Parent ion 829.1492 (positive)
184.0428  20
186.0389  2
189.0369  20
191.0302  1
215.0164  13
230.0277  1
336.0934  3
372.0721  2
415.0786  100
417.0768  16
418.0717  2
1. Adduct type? [2M+H]+
2. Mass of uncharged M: 414.0708
3. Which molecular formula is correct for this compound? C20H18N2O4S2
4. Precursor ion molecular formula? C40H37N4O8S4+
5. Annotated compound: N-[(3-methanesulfonamidophenyl)methyl]-4H-thieno[3,2-c]chromene-2-carboxamide
6. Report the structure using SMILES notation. CS(=O)(=O)Nc1cccc(CNC(=O)c2cc3c(s2)-c2ccccc2OC3)c1
7. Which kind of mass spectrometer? Bruker timsTOF Pro 2
8. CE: 20/40/60 eV combined
9. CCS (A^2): 260.6
